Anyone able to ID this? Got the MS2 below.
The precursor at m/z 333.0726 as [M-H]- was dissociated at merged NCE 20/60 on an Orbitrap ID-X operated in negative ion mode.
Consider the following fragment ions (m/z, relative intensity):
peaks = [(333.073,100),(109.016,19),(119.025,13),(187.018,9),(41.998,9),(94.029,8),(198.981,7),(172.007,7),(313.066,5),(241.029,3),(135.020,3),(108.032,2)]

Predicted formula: C13H16F2N2O4S. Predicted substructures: amide; methoxy; sulfonamide; pyridine. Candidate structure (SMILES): COc1ccc(S(=O)(=O)NC(=O)C2CCC(F)(F)CC2)cn1.
